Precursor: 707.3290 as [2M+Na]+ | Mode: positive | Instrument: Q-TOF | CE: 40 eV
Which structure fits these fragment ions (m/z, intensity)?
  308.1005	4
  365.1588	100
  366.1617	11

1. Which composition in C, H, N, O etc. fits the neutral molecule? C18H22N4O3
2. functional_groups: amide, methoxy, benzene ring, pyrazole
3. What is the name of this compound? N-[2-(cyclopropylcarbamoyl)-4-methoxyphenyl]-5-(propan-2-yl)-1H-pyrazole-3-carboxamide
4. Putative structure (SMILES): COc1ccc(NC(=O)c2cc(C(C)C)[nH]n2)c(C(=O)NC2CC2)c1
